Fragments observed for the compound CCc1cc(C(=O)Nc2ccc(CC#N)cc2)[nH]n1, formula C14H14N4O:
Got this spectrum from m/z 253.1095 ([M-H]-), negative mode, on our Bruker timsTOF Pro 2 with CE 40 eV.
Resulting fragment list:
157.041	100	C9H5N2O-
95.062	65	C5H7N2-
225.090	61
196.050	31	C11H6N3O-
129.046	14	C8H5N2-
225.100	9
120.056	6	C6H6N3-
197.059	5	C11H7N3O-
168.058	4	C10H6N3-
80.037	4	C4H4N2-
199.086	3	C12H11N2O-
65.015	3	C3HN2-
169.065	2
120.060	2
210.104	2	C13H12N3-
CCS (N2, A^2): 165.1
